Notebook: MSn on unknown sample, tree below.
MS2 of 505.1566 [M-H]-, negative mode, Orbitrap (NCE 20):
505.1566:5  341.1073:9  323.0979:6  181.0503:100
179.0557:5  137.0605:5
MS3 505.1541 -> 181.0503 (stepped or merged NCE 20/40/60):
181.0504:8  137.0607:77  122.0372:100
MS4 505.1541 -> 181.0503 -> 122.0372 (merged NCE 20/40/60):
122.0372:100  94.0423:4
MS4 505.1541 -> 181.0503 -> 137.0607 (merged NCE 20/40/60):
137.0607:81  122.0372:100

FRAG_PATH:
C21H29O14- -(C12H20O10)-> C9H9O4- -(C2H3O2)-> C7H6O2-
C21H29O14- -(C12H20O10)-> C9H9O4- -(CO2)-> C8H9O2-
Question: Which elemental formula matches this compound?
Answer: C21H30O14
Question: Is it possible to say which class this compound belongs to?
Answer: Organooxygen compounds / Carbohydrates and carbohydrate conjugates
Question: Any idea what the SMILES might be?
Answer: COc1cc(O)cc(C)c1C(=O)OC1C(CO)OC(OC2C(O)C(O)C(O)C(O)C2O)C(O)C1O
